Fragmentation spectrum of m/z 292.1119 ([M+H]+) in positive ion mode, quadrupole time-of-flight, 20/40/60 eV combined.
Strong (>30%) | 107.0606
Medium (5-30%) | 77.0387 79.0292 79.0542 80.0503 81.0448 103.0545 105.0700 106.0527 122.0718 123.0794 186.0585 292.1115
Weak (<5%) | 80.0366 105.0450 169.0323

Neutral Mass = 291.1041
Precursor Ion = C14H18N3O2S+
Fragments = 122.0718 C6H8N3+, 107.0606 C6H7N2+, 106.0527 C6H6N2+, 105.0700 C8H9+, 103.0545 C8H7+, 79.0542 C6H7+, 79.0292 C4H3N2+, 77.0387 C6H5+
Diagnostic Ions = 77.0387 = phenyl
Formula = C14H17N3O2S
Rdbe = 8
Groups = sulfonamide, benzene ring
Smiles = n1ccnc(C(C)NS(=O)(=O)c2ccccc2CC)c1
Name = 2-ethyl-N-[(1R)-1-(pyrazin-2-yl)ethyl]benzene-1-sulfonamide
